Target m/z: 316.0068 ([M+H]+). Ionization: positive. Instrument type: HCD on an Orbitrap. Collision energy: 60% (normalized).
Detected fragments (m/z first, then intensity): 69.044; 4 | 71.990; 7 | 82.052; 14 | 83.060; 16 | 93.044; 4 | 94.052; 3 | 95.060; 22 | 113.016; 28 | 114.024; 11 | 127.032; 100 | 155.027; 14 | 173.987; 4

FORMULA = C12H11Cl2N3OS
NAME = N-(3,5-dichlorophenyl)-2-(1-methylimidazol-2-ylthio)acetamide
SMILES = Cn1ccnc1SCC(=O)Nc1cc(Cl)cc(Cl)c1
